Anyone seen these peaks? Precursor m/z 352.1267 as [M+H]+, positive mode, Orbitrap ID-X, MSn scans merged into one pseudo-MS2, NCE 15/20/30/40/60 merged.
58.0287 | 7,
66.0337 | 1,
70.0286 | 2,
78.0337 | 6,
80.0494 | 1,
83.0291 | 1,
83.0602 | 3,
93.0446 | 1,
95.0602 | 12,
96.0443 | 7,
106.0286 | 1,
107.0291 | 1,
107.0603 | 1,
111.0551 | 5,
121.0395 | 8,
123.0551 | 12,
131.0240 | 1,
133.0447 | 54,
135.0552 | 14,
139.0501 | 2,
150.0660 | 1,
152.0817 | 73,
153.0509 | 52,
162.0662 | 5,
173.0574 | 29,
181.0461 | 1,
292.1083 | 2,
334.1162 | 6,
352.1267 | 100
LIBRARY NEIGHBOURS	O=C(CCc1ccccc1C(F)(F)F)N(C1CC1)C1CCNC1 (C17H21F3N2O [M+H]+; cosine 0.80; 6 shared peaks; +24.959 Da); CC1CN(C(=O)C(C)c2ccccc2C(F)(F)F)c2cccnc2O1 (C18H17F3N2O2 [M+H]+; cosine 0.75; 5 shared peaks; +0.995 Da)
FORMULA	C17H16F3N3O2
GROUPS	amide, benzene ring, pyridine, trifluoromethyl
NAME	N-methyl-6-{2-[4-(trifluoromethyl)phenyl]propanamido}pyridine-3-carboxamide
SMILES	CNC(=O)c1ccc(NC(=O)C(C)c2ccc(C(F)(F)F)cc2)nc1
